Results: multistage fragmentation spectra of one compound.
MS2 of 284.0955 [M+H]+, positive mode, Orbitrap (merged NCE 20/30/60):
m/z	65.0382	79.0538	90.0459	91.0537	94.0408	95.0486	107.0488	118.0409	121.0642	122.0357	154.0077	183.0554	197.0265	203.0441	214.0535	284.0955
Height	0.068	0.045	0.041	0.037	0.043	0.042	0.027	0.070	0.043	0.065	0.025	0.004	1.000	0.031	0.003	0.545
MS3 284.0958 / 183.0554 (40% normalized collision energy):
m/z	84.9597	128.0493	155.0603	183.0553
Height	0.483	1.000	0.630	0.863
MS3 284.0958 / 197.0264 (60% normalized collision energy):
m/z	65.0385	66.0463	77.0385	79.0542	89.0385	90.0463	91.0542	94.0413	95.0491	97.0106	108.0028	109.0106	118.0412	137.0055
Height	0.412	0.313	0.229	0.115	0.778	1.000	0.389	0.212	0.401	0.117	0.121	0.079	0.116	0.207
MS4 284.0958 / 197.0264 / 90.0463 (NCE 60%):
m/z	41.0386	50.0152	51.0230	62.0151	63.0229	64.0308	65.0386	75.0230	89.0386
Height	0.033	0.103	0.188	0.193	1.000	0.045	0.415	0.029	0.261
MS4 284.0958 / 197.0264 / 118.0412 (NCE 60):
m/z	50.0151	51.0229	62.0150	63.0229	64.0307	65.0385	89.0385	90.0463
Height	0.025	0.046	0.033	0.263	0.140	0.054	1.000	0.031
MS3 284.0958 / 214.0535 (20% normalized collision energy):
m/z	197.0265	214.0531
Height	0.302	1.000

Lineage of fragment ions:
C13H18NO4S+, minus C4H9NO gives C9H9O3S+, minus C2H3O3S gives C7H6+
C13H18NO4S+, minus C4H9NO gives C9H9O3S+, minus CH3O2S gives C8H6O+
C13H18NO4S+, minus C4H6O gives C9H12NO3S+
- Composition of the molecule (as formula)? C13H17NO4S
- Annotation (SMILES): Cc1ccc(C(=O)NC2CCOC2)cc1S(C)(=O)=O
